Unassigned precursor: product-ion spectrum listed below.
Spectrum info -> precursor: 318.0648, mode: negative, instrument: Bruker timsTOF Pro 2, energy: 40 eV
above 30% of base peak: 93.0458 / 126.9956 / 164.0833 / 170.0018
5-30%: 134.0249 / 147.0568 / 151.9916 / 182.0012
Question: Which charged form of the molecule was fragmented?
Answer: [M-H]-
Question: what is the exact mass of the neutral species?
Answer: 319.0724
Question: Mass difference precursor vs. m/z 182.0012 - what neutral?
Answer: C7H8N2O
Question: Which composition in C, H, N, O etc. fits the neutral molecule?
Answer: C15H14ClN3O3
Question: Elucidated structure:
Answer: O=C(CCNC(=O)c1ccc(O)c(Cl)c1)Nc1ccncc1
